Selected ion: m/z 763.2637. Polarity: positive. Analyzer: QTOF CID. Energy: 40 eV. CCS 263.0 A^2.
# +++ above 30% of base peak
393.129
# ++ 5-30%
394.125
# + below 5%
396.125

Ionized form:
[2M+Na]+
So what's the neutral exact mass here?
370.1385
Neutral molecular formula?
C17H26N2O3S2
